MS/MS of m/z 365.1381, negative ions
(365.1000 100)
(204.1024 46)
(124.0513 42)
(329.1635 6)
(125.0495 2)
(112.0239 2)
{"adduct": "[M+Cl]-", "formula": "C17H22N4O3", "fragments": "329.1635 C17H21N4O3-, 204.1024 C12H14NO2-, 124.0513 C5H6N3O-", "neutral_losses": "ClH (hydrogen chloride) to 329.1635", "rdbe": "9", "groups": "alcohol; methoxy; urea; benzene ring; pyrimidine", "smiles": "COc1cc(NC(=O)NC(c2ccccc2)C(C)(C)CO)ncn1", "name": "1-(3-hydroxy-2,2-dimethyl-1-phenylpropyl)-3-(6-methoxypyrimidin-4-yl)urea", "instrument": "Bruker timsTOF Pro 2", "collision_energy": "20 eV", "ccs": "193.0"}
